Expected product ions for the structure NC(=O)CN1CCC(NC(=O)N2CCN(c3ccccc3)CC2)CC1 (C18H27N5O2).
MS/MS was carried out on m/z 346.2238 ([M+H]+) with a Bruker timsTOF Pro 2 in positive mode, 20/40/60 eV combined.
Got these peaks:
[
96.0810 = 4 <C6H10N+>
120.0811 = 8 <C8H10N+>
139.0872 = 83 <C7H11N2O+>
163.1236 = 19 <C10H15N2+>
184.1088 = 100 <C8H14N3O2+>
346.2243 = 2 <C18H28N5O2+>
]
